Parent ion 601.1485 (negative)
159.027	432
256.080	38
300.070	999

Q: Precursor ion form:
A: [2M-H]-
Q: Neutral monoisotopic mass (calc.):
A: 301.0773
Q: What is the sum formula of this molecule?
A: C16H15NO3S
Q: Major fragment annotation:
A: 300.070 C16H14NO3S-; 256.080 C15H14NOS-; 159.027 C10H7S-
Q: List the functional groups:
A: carboxylic acid, amide, benzene ring, pyrrolidine, thiophene
Q: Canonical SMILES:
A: O=C(O)C1CCN(C(=O)c2sccc2-c2ccccc2)C1
Q: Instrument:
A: Bruker timsTOF Pro 2
Q: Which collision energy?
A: 40 eV
Q: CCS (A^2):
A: 233.4
